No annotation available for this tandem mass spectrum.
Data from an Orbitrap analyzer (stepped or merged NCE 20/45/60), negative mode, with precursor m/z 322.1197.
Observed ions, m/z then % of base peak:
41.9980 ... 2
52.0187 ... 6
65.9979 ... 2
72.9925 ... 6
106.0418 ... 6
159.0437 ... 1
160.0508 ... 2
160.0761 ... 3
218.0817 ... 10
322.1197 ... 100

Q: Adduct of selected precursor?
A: [M-H]-
Q: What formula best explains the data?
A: C18H17N3O3
Q: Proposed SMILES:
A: COc1ccccc1CCC(=O)Nc1cc(-c2cccnc2)no1
Q: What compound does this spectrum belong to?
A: 3-(2-METHOXYPHENYL)-N-[3-(PYRIDIN-3-YL)-1,2-OXAZOL-5-YL]PROPANAMIDE
